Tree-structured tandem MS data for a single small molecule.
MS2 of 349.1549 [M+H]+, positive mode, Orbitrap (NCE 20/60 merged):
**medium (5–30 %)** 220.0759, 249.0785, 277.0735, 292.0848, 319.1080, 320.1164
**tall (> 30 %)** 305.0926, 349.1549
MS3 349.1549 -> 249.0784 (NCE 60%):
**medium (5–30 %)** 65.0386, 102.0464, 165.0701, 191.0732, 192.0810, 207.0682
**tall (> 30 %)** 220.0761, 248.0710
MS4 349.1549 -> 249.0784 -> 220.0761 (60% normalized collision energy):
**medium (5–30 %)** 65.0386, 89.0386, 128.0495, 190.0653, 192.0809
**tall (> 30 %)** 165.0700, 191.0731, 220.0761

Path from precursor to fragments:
C21H21N2O3+ -(C5H10NO)-> C16H11NO2+ -(CHO)-> C15H10NO+
1. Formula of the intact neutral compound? C21H20N2O3
2. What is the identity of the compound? EMI56
3. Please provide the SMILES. CCN(CC)c1cc2oc(=O)c(-c3nc4ccccc4o3)cc2cc1C
